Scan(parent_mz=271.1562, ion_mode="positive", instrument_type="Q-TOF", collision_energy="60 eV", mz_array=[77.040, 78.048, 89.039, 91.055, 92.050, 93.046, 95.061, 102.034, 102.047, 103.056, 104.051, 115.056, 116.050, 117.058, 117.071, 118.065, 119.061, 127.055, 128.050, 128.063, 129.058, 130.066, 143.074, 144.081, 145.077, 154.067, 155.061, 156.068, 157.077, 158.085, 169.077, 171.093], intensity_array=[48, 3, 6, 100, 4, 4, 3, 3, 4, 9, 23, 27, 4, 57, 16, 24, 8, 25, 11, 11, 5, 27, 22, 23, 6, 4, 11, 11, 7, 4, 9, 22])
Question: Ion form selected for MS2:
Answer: [M+H]+
Question: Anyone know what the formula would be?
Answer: C15H18N4O
Question: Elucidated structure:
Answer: O=C(NCCc1ccn(-c2ccccc2)n1)NC1CC1
